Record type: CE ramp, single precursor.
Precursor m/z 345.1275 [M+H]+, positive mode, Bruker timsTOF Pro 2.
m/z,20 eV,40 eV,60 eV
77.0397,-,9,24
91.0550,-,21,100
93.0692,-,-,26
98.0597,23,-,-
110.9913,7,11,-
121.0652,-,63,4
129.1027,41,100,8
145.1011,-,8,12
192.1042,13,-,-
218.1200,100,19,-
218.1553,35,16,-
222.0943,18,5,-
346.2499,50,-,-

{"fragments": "121.0652 C8H9O+, 110.9913 C5H3OS+, 98.0597 C5H8NO+, 93.0692 C7H9+, 91.0550 C7H7+, 77.0397 C6H5+", "formula": "C18H20N2O3S", "smiles": "CC(NC(=O)c1cccs1)c1ccc(OCC(=O)NC2CC2)cc1"}
